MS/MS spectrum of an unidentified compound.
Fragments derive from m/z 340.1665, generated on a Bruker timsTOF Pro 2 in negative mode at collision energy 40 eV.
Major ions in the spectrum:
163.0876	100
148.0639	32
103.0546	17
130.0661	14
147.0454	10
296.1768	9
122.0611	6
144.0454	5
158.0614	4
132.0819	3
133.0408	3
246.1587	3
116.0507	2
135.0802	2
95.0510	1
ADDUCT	[M-H]-
FRAGMENTS	163.0876 C9H11N2O-, 148.0639 C8H8N2O-, 147.0454 C9H7O2-, 130.0661 C9H8N-, 103.0546 C8H7-
FORMULA	C19H23N3O3
RDBE	10
SMILES	Cc1nn(C)c(C)c1C(C)C(=O)N1CCc2cccc(C(=O)O)c2C1
